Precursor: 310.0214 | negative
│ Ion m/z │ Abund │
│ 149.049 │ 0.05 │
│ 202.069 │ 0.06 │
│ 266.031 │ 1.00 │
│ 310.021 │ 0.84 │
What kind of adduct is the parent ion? [M-H]-. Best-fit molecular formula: C13H13NO4S2. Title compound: 5-methyl-2-(5-methylthiophene-2-sulfonamido)benzoic acid. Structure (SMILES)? Cc1ccc(NS(=O)(=O)c2ccc(C)s2)c(C(=O)O)c1. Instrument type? Bruker timsTOF Pro 2. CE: 20 eV. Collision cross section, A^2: 167.0.
